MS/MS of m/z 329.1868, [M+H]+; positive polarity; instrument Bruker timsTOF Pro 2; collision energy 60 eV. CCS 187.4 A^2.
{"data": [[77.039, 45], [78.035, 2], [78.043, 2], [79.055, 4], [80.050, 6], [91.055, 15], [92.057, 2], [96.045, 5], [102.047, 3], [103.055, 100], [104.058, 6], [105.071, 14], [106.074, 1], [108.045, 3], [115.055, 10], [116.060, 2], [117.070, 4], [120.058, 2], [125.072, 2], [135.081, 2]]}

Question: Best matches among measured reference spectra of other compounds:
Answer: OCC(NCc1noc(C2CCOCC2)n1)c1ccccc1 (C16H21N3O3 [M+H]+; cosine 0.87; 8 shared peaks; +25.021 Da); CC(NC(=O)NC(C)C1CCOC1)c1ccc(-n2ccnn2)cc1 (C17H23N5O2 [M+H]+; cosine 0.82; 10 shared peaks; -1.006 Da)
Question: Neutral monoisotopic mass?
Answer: 328.1787
Question: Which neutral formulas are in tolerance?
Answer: C19H24N2O3 (+2.5 ppm), C17H26F2N2S (+3.2 ppm), C9H22F2N8O3 (+3.7 ppm), C13H25N6O2P (+5.7 ppm), C12H21FN8O2 (+7.2 ppm); 39 CHNOPSFCl formulas within 10 ppm
Question: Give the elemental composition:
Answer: C19H24N2O3
Question: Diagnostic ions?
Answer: 91.055 = benzyl/tropylium; 77.039 = phenyl
Question: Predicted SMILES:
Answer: COCC(NCc1ccnc(OC2CCOC2)c1)c1ccccc1
